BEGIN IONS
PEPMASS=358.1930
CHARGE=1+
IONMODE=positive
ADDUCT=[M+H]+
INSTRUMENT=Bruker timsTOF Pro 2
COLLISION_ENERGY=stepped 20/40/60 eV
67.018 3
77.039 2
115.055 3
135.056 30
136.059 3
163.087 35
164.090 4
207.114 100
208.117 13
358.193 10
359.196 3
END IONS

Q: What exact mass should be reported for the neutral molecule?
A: 357.1853
Q: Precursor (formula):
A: C20H25FN3O2+
Q: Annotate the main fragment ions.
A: 207.114 C11H15N2O2+, 115.055 C9H7+, 67.018 C4H3O+
Q: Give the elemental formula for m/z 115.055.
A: C9H7+
Q: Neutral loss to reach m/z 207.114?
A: C9H10FN
Q: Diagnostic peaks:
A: 77.039 = phenyl
Q: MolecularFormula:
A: C20H24FN3O2
Q: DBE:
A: 10
Q: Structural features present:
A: amide; benzene ring; pyrazole; aryl fluoride
Q: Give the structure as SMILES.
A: CCn1nc(C(=O)NC2(c3ccccc3F)CC2)c2c1C(C)OC(C)C2
